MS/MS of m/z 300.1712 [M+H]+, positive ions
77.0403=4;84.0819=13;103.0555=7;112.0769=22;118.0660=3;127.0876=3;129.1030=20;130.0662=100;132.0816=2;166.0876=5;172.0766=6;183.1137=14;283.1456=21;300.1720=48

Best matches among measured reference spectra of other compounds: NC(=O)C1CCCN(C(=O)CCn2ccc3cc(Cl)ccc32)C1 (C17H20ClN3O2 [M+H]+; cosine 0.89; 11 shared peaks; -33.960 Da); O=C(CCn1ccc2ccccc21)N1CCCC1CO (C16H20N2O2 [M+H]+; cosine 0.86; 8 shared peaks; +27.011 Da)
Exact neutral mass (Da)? 299.1634
MolecularFormula: C17H21N3O2
Can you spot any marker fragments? 84.0819 = tetrahydropyridinium (piperidine type), 77.0403 = phenyl
Calc. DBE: 9
What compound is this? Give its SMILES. NC(=O)C1CCCN(C(=O)CCn2ccc3ccccc32)C1
Instrument: Bruker timsTOF Pro 2
CE: 20/40/60 eV combined
CCS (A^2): 164.7
